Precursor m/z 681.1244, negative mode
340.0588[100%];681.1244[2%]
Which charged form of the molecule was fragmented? [2M-H]-
Molecular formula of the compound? C11H14F3N3O4S
MS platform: Bruker timsTOF Pro 2
Collision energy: 20 eV
CCS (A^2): 226.9
